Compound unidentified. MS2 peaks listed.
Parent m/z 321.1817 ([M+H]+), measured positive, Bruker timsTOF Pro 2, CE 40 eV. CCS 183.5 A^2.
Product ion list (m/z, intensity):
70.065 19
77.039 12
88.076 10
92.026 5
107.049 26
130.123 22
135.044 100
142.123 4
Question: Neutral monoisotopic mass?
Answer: 320.1736
Question: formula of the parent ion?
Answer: C17H25N2O4+
Question: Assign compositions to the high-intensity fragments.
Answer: 135.044 C8H7O2+; 130.123 C7H16NO+; 107.049 C7H7O+
Question: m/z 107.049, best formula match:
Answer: C7H7O+
Question: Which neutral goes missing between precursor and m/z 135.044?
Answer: C9H18N2O2
Question: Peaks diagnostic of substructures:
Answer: 135.044 = methylenedioxybenzyl or methoxybenzoyl; 77.039 = phenyl; 70.065 = pyrrolinium (proline/pyrrolidine immonium)
Question: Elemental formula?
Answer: C17H24N2O4
Question: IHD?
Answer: 7
Question: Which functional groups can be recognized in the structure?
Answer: amide, methoxy, benzene ring, pyrrolidine
Question: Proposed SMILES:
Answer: COc1cccc(C(=O)NCC(=O)N2CCC(OC(C)C)C2)c1
